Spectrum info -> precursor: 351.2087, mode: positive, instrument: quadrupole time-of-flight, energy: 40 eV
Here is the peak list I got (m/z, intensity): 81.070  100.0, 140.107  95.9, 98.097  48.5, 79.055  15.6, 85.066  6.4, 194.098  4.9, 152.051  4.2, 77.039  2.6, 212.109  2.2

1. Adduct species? [M+H]+
2. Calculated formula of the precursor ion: C19H28FN2O3+
3. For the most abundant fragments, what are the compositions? 194.098 C11H13FNO+, 152.051 C8H7FNO+, 140.107 C8H14NO+, 98.097 C6H12N+, 85.066 C5H9O+, 81.070 C6H9+, 79.055 C6H7+
4. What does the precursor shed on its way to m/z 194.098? C8H15NO2
5. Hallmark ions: 77.039 = phenyl
6. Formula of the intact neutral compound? C19H27FN2O3
7. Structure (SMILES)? CC(=O)NC1CCC(Nc2cc(F)ccc2OCC2CCCO2)CC1
